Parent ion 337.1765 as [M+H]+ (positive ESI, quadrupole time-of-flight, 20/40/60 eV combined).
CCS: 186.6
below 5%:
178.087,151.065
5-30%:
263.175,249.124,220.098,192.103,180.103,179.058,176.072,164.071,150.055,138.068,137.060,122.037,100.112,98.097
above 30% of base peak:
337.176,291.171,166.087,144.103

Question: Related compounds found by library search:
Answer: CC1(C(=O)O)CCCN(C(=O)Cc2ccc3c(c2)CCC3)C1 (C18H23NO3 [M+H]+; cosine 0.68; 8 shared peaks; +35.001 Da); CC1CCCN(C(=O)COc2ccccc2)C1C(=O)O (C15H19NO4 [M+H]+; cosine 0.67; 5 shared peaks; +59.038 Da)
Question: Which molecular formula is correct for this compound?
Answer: C17H24N2O5
Question: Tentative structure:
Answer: CCCN(CC(=O)O)C1CCN(c2cc(OC)cc(OC)c2)C1=O
